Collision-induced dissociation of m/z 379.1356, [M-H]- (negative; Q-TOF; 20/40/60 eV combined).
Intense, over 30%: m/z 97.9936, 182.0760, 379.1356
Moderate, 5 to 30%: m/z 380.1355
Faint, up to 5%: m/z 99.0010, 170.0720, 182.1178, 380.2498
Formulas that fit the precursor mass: C19H20N6OS (+2.5 ppm), C11H24N8O3S2 (+4.2 ppm), C16H30ClN2O2PS (-6.7 ppm), C23H22ClFN2 (-7.0 ppm), C14H24F4O7 (-7.7 ppm); 114 CHNOPSFCl formulas within 10 ppm. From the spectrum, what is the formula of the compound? C19H20N6OS. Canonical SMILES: O=C(Nc1cnc(-c2ccccc2)nc1)N1CCC(Nc2nccs2)CC1. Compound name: N-(2-phenylpyrimidin-5-yl)-4-[(1,3-thiazol-2-yl)amino]piperidine-1-carboxamide.
